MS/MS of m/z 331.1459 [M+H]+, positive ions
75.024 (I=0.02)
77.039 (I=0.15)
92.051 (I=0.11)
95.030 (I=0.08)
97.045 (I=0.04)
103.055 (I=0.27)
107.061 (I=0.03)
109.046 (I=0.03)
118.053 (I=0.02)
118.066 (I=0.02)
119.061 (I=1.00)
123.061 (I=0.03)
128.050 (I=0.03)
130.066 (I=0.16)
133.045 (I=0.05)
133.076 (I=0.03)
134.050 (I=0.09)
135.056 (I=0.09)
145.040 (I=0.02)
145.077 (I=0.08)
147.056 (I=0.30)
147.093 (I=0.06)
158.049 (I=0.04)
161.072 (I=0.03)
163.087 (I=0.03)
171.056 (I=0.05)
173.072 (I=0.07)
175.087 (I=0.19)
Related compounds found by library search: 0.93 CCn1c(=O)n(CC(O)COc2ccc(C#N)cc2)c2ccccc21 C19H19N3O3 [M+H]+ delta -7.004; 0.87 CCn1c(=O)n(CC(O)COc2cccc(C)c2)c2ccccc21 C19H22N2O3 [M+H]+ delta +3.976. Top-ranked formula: C18H19FN2O3. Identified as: 1-ethyl-3-[3-(2-fluorophenoxy)-2-hydroxypropyl]-2,3-dihydro-1H-1,3-benzodiazol-2-one. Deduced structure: CCn1c(=O)n(CC(O)COc2ccccc2F)c2ccccc21. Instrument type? Bruker timsTOF Pro 2. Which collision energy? 60 eV. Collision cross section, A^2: 172.4.
